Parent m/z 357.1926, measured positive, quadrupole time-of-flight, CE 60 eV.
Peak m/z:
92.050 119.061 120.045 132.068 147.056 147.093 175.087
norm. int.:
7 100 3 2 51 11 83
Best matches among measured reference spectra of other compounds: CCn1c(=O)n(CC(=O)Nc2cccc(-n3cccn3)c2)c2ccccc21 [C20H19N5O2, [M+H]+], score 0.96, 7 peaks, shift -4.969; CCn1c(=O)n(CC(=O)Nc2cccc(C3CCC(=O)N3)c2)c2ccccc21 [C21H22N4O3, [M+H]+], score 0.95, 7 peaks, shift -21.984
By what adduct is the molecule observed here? [M+H]+
Formula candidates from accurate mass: C16H33FO3S2 (-0.5 ppm), C12H30ClN6O2P (-0.9 ppm), C19H24N4O3 (+1.4 ppm), C16H30F2O4S (+5.7 ppm), C16H25F5N2O (-9.5 ppm); 52 CHNOPSFCl formulas within 10 ppm
Write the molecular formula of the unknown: C19H24N4O3
Molecular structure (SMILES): CCn1c(=O)n(CC(=O)N2CCCC3C(=O)N(C)CC32)c2ccccc21
